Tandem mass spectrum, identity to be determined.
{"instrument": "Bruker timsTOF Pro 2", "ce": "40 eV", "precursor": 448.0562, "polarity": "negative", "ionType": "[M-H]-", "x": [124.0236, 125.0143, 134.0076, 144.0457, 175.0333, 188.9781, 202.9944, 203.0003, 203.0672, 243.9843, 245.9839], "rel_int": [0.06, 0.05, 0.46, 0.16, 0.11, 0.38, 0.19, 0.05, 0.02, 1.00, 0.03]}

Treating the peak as [M-H]- leaves a neutral of 448.0562 + 1.0073 = 449.0635 Da.
Taking C20H20ClN3O3S2 from the 351 candidates at 10 ppm (0.0 ppm error, RDBE 12).
Fragment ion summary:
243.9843 C9H7ClNO3S-, loss of C11H12N2S
202.9944 C8H8ClO2S-, loss of C12H11N3OS
188.9781 C7H6ClO2S-, loss of C13H13N3OS
175.0333 C9H7N2S-, loss of C11H12ClNO3S
134.0076 C7H4NS-, loss of C13H15ClN2O3S
Putative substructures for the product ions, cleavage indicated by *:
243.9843 *C(=O)NCc1ccc(S(C)(=O)=O)c(Cl)c1
202.9944 *Cc1ccc(S(C)(=O)=O)c(Cl)c1
188.9781 *c1ccc(S(C)(=O)=O)c(Cl)c1
134.0076 *c1nc2ccccc2s1
Hence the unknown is c12ccccc1nc(C1CCCN1C(=O)NCc1ccc(S(C)(=O)=O)c(Cl)c1)s2, corresponding to C20H20ClN3O3S2.
